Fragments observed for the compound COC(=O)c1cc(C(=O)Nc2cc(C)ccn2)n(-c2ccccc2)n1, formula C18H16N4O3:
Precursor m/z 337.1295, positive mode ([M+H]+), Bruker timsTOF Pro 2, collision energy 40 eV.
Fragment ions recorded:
strong (>30%): 171.0561 [C10H7N2O+] 197.0352 [C11H5N2O2+] 229.0617 [C12H9N2O3+]
medium (5-30%): 92.0508 [C6H6N+] 116.0504 135.0560 [C7H7N2O+] 142.0533 [C9H6N2+] 157.0765 [C10H9N2+] 196.0512 [C11H6N3O+] 259.0988 [C16H11N4+] 287.0935 [C17H11N4O+] 319.1199 [C18H15N4O2+]
weak (<5%): 110.0612 169.0411 [C10H5N2O+] 199.0517 [C11H7N2O2+] 234.1037
